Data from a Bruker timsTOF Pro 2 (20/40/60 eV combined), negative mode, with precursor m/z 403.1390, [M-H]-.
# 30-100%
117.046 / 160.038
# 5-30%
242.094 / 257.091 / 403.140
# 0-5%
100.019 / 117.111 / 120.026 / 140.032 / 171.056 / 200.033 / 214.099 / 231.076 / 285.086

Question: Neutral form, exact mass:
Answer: 404.1460
Question: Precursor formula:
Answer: C20H18F3N4O2-
Question: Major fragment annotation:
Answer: 257.091 C12H12F3N2O-, 242.094 C13H12N3O2-, 200.033 C9H5F3NO-, 171.056 C10H7N2O-, 160.038 C7H5F3N-, 140.032 C7H4F2N-, 117.046 C7H5N2-
Question: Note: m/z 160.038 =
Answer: C7H5F3N-
Question: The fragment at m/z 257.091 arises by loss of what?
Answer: C8H6N2O
Question: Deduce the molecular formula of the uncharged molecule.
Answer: C20H19F3N4O2
Question: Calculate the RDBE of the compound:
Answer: 12
Question: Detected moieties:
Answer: amide; tertiary amine; nitrile; benzene ring; trifluoromethyl
Question: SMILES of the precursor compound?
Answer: CC(C(=O)Nc1ccccc1C#N)N(C)CC(=O)Nc1ccccc1C(F)(F)F
